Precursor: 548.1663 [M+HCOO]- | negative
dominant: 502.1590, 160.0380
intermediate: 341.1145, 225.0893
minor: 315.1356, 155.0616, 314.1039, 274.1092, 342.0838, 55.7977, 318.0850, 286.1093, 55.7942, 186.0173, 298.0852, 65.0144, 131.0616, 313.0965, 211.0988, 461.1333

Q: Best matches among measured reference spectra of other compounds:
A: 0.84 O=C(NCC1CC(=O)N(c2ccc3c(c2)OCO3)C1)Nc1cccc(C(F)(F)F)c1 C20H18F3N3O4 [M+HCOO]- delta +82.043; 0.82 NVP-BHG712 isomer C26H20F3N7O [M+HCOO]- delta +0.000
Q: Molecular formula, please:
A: C26H20F3N7O
Q: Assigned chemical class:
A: Benzenoids > Benzene and substituted derivatives > Anilides
Q: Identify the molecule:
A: NVP-BHG712
Q: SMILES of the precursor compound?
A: Cc1ccc(C(=O)Nc2cccc(C(F)(F)F)c2)cc1Nc1nc(-c2cccnc2)nc2c1cnn2C
Q: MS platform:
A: Orbitrap ID-X
Q: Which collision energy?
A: merged NCE 15/20/60
